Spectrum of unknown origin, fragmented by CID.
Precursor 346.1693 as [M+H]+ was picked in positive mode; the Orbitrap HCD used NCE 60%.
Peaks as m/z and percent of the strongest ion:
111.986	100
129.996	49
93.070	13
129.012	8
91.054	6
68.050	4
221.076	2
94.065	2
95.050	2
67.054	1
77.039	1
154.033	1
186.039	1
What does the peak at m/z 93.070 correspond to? C7H9+. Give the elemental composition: C17H23N5OS. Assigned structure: CC(C)(C)c1cn(C2CC3CCC(C2)N3C(=O)c2cscn2)nn1.
